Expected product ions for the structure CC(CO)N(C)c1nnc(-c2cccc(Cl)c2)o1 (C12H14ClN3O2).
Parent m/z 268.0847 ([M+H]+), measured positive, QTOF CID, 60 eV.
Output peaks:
+++ (above 30% of base peak)	75.0236; 111.0000
++ (5-30%)	74.0159; 138.9948; 139.0062
+ (below 5%)	84.9848
